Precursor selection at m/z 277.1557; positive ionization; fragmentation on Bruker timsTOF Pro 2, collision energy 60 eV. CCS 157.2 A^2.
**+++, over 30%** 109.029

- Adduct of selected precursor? [M+H]+
- Neutral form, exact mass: 276.1474
- Chemical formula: C15H20N2O3
- Which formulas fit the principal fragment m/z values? 109.029 C6H5O2+
- Which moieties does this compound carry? amide, furan
- Propose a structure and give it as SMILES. Cc1occc1C(=O)N1CCCN(C(=O)C2CC2)CC1
